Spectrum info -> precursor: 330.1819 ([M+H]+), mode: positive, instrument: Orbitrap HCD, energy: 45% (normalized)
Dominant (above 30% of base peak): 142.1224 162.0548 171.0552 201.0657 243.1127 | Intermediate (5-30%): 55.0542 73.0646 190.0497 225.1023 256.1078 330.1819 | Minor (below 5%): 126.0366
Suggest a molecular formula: C18H23N3O3. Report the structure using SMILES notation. O=C(NCCCCN1CCOCC1)c1cc(=O)c2ccccc2[nH]1.
